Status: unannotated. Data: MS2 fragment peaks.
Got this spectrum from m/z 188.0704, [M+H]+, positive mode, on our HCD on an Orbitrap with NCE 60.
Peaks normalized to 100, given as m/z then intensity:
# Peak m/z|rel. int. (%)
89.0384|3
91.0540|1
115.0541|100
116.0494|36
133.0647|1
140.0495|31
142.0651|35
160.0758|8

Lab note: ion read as [M+H]+, so M = 188.0704 - 1.0073 = 187.0631 Da.
Entry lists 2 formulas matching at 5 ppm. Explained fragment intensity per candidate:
C11H9NO2 -1.1 ppm, 100%
C6H10ClN5 +3.5 ppm, 0%
The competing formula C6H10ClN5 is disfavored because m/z 142.0651, explained by C11H9NO2 as C10H8N+, is not a subformula ion of it.
The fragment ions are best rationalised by C11H9NO2 (delta -1.1 ppm, RDBE 8).
My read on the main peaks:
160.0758 C10H10NO+, loss of carbon monoxide (CO)
142.0651 C10H8N+, loss of formic acid (or H2O + CO) (CH2O2)
140.0495 C10H6N+, loss of CH4O2
Which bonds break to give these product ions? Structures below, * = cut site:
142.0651 *c1cc(C)c2ccccc2n1
140.0495 *c1cc(C)c2ccccc2n1
Correct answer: Cc1cc(C(=O)O)nc2ccccc12 with formula C11H9NO2
